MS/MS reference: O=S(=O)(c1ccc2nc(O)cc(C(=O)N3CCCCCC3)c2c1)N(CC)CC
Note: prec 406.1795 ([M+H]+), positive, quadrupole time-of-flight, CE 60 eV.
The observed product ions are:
- 98.0971   17 = C6H12N+
- 116.0497   13 = C8H6N+
- 128.0498   11 = C9H6N+
- 132.0445   17
- 144.0455   19 = C9H6NO+
- 145.0526   100 = C9H7NO+
- 159.0597   18
- 160.0400   22
- 171.0568   24 = C10H7N2O+
- 187.0509   20 = C10H7N2O2+
- 270.1368   26 = C16H18N2O2+
Ion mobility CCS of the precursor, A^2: 197.6
